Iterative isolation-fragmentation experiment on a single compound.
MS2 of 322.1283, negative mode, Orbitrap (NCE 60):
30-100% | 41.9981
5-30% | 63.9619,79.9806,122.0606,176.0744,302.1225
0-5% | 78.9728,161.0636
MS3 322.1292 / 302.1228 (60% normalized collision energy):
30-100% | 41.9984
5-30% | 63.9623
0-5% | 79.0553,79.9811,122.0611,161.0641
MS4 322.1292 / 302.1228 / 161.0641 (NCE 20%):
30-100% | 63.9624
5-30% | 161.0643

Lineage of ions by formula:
C14H22F2NO3S-, minus FH gives C14H21FNO3S-, minus C7H8FNO gives C7H13O2S-
What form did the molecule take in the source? [M-H]-. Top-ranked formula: C14H23F2NO3S. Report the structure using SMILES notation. O=C(NS(=O)(=O)CC1CCCCC1)C1CCCC1C(F)F.
